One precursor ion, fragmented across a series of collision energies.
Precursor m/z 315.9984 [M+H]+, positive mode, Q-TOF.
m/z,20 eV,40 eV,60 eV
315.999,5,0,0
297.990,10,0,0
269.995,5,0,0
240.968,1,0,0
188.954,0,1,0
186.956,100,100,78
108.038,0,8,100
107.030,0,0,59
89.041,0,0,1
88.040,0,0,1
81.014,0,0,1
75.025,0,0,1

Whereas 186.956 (C7H5BrF+) is the most intense fragment under gentle conditions, 108.038 (C7H5F+) prevails under harsh ones.
FRAGMENTS: 297.990 C12H10BrFNO2+, 186.956 C7H5BrF+, 108.038 C7H5F+, 107.030 C7H4F+
FORMULA: C12H11BrFNO3
SMILES: O=C(O)C1CC1C(=O)NCc1ccc(Br)c(F)c1
NAME: 2-{[(4-bromo-3-fluorophenyl)methyl]carbamoyl}cyclopropane-1-carboxylic acid
